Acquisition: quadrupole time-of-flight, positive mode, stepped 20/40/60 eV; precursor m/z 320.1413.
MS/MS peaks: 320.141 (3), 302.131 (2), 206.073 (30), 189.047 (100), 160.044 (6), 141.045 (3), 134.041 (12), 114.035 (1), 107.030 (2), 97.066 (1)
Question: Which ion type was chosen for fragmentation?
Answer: [M+H]+
Question: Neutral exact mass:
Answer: 319.1332
Question: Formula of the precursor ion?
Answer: C16H19FN3O3+
Question: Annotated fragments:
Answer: 206.073 C10H9FN3O+; 189.047 C10H6FN2O+; 160.044 C9H5FN2+
Question: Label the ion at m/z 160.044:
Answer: C9H5FN2+
Question: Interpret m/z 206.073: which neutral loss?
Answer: C6H10O2
Question: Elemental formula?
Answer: C16H18FN3O3
Question: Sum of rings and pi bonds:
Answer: 9
Question: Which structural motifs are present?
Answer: amide, alcohol, benzene ring, pyrazole, aryl fluoride
Question: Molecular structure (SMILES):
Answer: O=C(NC1(CO)CCOCC1)c1ccn(-c2cccc(F)c2)n1
